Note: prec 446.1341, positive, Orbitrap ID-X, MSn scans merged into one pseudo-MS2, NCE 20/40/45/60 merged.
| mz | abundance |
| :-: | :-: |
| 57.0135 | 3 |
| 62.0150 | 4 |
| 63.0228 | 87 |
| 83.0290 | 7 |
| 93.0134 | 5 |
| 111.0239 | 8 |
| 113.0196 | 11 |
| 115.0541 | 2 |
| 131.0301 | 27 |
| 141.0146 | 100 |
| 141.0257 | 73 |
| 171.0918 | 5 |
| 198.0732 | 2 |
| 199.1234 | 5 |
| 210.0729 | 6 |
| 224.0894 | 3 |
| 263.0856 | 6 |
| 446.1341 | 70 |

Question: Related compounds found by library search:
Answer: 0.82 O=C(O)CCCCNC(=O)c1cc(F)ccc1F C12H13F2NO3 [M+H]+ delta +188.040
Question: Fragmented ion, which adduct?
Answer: [M+H]+
Question: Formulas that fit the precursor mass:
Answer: C22H21F2N3O3S (-0.8 ppm), C16H20F5N3O6 (-0.9 ppm), C11H23F4N5O7S (+3.1 ppm), C22H18F3N3O4 (+4.2 ppm), C22H24NO7P (-5.0 ppm); 120 CHNOPSFCl formulas within 5 ppm
Question: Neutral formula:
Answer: C22H21F2N3O3S
Question: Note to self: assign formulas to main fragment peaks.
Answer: 210.0729 C11H10F2NO+; 199.1234 C13H15N2+; 141.0146 C7H3F2O+; 113.0196 C6H3F2+; 93.0134 C6H2F+
Question: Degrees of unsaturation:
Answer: 13
Question: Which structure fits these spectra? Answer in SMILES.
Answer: CC1=C(c2ccccc2)S(=O)(=O)N=C1N1CCCN(C(=O)c2cc(F)cc(F)c2)CC1
Question: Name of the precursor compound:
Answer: (3,5-DIFLUOROPHENYL)[4-(4-METHYL-1,1-DIOXIDO-5-PHENYL-3-ISOTHIAZOLYL)-1,4-DIAZEPAN-1-YL]METHANONE
